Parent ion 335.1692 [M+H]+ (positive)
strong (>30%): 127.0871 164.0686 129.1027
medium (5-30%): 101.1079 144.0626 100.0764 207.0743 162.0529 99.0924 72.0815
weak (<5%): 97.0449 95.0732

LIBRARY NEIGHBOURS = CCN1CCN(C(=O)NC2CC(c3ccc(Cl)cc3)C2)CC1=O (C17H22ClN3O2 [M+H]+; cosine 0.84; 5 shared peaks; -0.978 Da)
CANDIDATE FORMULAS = C14H21F3N4O2 (+0.8 ppm), C19H24ClFN2 (+2.2 ppm), C13H23FN4O5 (-9.9 ppm); 37 CHNOPSFCl formulas within 10 ppm
FORMULA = C14H21F3N4O2
FRAGMENTS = 164.0686 C7H9F3N+; 129.1027 C6H13N2O+; 127.0871 C6H11N2O+
RDBE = 5
SMILES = O=C(NCC12CNCC1(C(F)(F)F)C2)N1CCN(CC)C(=O)C1
INSTRUMENT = Bruker timsTOF Pro 2
COLLISION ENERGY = 40 eV
CCS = 166.2
